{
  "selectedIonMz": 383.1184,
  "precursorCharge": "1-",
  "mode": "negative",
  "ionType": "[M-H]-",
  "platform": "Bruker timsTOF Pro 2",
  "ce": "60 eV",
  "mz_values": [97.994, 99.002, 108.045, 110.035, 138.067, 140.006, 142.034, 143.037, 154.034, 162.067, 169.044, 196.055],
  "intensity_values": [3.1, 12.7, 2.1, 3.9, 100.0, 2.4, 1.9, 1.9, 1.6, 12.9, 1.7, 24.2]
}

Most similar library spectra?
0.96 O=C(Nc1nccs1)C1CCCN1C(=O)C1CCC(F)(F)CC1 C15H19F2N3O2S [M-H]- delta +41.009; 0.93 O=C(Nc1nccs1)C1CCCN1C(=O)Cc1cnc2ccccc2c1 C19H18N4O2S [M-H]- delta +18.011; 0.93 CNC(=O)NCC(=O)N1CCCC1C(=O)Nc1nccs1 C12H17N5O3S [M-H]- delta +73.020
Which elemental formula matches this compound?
C19H20N4O3S
Which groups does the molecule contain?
amide; methoxy; benzene ring; indole; pyrrolidine; thiazole
Structure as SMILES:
O=C(Nc1nccs1)C1CCCN1C(=O)Cc1c[nH]c2ccc(OC)cc12
